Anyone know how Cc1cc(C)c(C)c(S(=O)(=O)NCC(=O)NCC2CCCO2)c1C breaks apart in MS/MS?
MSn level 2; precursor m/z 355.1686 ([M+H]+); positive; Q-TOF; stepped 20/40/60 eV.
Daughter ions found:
strong (>30%): 85.065 133.102 221.060
medium (5-30%): 91.054 105.070 112.076 117.070 355.168
